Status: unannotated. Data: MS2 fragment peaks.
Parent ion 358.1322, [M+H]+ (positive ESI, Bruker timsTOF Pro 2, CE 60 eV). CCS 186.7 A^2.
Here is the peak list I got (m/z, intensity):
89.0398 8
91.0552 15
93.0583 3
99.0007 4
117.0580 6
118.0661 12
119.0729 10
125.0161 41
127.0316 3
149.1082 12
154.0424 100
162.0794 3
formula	C19H20ClN3O2
smiles	Cc1c(Cl)cccc1NCC(=O)N1c2ccccc2NC(=O)C1(C)C
